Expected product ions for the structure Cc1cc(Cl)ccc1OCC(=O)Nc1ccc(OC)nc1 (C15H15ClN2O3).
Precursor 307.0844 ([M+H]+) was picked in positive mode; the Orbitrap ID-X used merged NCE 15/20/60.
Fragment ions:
80.0492	3	C5H6N+
95.0601	5	C5H7N2+
108.0441	7	C6H6NO+
109.0393	8	C5H5N2O+
123.0550	10	C6H7N2O+
123.0674	2
124.0629	14	C6H8N2O+
125.0708	2	C6H9N2O+
137.0708	4	C7H9N2O+
150.0422	5	C7H6N2O2+
151.0500	24	C7H7N2O2+
165.0658	35	C8H9N2O2+
166.0737	32	C8H10N2O2+
307.0844	100	C15H16ClN2O3+
